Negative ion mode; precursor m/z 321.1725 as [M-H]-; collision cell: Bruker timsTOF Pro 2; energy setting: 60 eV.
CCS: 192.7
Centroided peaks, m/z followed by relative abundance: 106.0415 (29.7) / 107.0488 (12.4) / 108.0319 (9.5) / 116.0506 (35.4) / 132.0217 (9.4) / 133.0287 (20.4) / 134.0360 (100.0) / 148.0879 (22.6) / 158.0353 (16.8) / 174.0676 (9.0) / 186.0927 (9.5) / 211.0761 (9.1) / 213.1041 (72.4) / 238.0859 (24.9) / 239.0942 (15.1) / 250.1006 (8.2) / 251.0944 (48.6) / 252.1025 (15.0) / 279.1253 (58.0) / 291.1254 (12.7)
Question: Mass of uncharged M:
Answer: 322.1794
Question: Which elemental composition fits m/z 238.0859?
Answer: C13H10N4O-
Question: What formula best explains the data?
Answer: C19H22N4O
Question: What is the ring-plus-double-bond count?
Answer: 11
Question: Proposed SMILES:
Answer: n1cc(NC(=O)c2cccc(N3CCCC3)c2)cnc1CC1CC1
